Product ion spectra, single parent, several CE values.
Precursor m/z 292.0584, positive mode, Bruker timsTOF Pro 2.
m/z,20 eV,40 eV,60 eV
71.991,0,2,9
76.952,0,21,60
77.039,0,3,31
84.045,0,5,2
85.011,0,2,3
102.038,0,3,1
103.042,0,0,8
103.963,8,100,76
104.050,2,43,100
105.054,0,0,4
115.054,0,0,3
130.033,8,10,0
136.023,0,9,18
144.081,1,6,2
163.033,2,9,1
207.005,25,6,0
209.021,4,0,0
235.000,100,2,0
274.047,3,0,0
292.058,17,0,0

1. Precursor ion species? [M+H]+
2. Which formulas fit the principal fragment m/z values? 235.000 C10H7N2OS2+; 207.005 C9H7N2S2+; 130.033 C5H8NOS+; 77.039 C6H5+
3. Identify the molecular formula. C13H13N3OS2
4. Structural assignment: C=CCNC(=O)CSc1nc(-c2ccccc2)ns1
5. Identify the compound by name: 2-[(3-phenyl-1,2,4-thiadiazol-5-yl)sulfanyl]-N-(prop-2-en-1-yl)acetamide
